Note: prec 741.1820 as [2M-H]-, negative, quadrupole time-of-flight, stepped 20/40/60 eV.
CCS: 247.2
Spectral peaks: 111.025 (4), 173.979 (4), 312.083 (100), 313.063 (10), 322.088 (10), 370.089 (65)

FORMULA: C15H18FN3O5S
SMILES: c1(OCC(=O)O)ccc(S(=O)(=O)Nc2cc(C)n(C(C)C)n2)cc1F
NAME: 2-(2-fluoro-4-{[5-methyl-1-(propan-2-yl)-1H-pyrazol-3-yl]sulfamoyl}phenoxy)acetic acid
